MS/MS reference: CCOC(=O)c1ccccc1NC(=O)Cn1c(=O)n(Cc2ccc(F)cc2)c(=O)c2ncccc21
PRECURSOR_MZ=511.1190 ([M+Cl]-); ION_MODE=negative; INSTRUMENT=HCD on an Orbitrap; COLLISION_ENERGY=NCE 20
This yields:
284.083 5
310.062 45
429.100 23 C23H14FN4O4-
475.142 100 C25H20FN4O5-
